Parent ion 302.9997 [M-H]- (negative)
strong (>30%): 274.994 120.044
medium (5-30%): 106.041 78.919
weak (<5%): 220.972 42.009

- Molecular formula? C11H9BrN6
- Product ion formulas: 78.919 Br-
- Does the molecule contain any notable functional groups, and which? benzene ring, pyrazole, aryl bromide
- Structure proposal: Cc1[nH]ncc1-c1nnnn1-c1ccc(Br)cc1
- Instrument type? Orbitrap ID-X
- Which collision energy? 30% (normalized)
